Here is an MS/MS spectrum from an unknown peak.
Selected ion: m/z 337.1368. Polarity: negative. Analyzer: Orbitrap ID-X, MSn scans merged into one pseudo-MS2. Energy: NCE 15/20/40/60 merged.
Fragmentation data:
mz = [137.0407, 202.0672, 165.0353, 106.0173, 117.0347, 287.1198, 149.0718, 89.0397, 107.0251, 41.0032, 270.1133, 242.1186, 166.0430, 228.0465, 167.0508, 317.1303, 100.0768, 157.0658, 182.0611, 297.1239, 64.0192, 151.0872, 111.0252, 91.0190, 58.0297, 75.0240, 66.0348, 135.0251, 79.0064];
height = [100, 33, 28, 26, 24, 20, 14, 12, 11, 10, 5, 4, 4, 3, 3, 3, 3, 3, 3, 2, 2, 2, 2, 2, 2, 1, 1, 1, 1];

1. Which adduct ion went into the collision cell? [M-H]-
2. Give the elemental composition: C17H20F2N2O3
3. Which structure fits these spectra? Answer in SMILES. CC(C)N1C(=O)CCC1C(=O)NC1(c2c(F)cccc2F)COC1
